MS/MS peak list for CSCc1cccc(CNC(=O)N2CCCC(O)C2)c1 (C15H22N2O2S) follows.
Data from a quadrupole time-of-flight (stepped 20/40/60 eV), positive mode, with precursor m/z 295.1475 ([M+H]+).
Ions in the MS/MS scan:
S (>30%) | 84.081 [C5H10N+], 100.076 [C5H10NO+], 102.092 [C5H12NO+], 105.070 [C8H9+], 151.058 [C9H11S+], 247.145 [C14H19N2O2+], 295.148 [C15H23N2O2S+]
M (5-30%) | 77.039 [C6H5+], 79.055 [C6H7+], 82.066 [C5H8N+], 103.055 [C8H7+], 120.081 [C8H10N+], 128.071 [C6H10NO2+], 146.060 [C9H8NO+], 168.085 [C9H14NS+], 234.131
